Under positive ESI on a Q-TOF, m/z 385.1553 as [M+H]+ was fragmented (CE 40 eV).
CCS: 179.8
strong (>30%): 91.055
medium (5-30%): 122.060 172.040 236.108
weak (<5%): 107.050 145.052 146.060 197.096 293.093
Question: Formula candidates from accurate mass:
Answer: C24H20N2O3 (+1.6 ppm), C20H26ClFO4 (-6.1 ppm), C13H26Cl2N6O3 (+9.6 ppm); 113 CHNOPSFCl formulas within 10 ppm
Question: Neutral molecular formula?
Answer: C24H20N2O3
Question: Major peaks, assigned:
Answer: 172.040 C10H6NO2+; 122.060 C7H8NO+; 91.055 C7H7+
Question: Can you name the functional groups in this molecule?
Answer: amide, benzene ring, pyridine
Question: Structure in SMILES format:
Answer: O=C(NCc1ccc(OCc2ccccc2)cc1)c1c[nH]c(=O)c2ccccc12
